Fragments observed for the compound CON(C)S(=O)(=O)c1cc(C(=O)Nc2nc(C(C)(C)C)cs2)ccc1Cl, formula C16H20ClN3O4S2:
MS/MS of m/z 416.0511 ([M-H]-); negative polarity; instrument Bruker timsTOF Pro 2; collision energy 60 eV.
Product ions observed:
291.0380 44 C14H12ClN2OS-
277.0218 100 C13H10ClN2OS-
259.0657 14
241.0441 23 C13H9N2OS-
234.9745 58 C10H4ClN2OS-
179.0011 39
172.0105 23
154.0582 67
Ion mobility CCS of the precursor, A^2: 200.9
